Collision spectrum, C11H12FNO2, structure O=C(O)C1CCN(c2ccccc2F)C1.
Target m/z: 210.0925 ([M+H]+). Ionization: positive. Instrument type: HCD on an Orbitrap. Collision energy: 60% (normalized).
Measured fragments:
# abundant
122.0399 [C7H5FN+]
# less abundant
41.0385 [C3H5+], 45.0333 [C2H5O+], 69.0332 [C4H5O+], 109.0446 [C7H6F+], 113.0396, 124.0556 [C7H7FN+], 162.0715 [C10H9FN+], 164.0871 [C10H11FN+]
# low abundance
130.0400, 148.0558 [C9H7FN+]
